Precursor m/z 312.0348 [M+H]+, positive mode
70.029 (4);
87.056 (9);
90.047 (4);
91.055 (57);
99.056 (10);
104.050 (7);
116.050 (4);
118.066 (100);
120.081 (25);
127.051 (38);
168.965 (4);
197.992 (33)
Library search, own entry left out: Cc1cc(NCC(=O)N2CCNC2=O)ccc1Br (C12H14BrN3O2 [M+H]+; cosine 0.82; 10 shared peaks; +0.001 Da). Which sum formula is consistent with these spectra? C12H14BrN3O2. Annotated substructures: amide; imide; aniline nitrogen; urea; benzene ring; aryl bromide. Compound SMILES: Cc1ccc(Br)c(NCC(=O)N2CCNC2=O)c1. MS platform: Bruker timsTOF Pro 2. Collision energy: 60 eV. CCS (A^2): 161.4.
